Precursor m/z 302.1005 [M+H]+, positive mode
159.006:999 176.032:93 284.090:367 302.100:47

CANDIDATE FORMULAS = C17H16FNOS (-1.5 ppm), C14H14F3NO3 (+2.1 ppm), C8H17ClFN5O4 (-6.9 ppm); 45 CHNOPSFCl formulas within 10 ppm
FORMULA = C14H14F3NO3
NAME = 4-(2,3,4-trifluorobenzamido)cyclohexane-1-carboxylic acid
SMILES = O=C(NC1CCC(C(=O)O)CC1)c1ccc(F)c(F)c1F
INSTRUMENT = Bruker timsTOF Pro 2
COLLISION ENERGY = 20 eV
CCS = 161.5
